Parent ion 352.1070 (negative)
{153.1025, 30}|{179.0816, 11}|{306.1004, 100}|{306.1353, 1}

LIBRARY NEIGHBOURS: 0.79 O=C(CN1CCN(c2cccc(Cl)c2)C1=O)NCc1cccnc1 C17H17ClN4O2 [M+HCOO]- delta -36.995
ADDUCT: [M+HCOO]-
NEUTRAL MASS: 307.1088
FORMULA: C15H18ClN3O2
FRAGMENTS: 306.1004 C15H17ClN3O2-
CLASS: Benzene and substituted derivatives / N-phenylureas
SMILES: c1cc(NC(=O)NNC(=O)C2C3CCCCC32)ccc1Cl
INSTRUMENT: Orbitrap ID-X
COLLISION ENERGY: NCE 15%
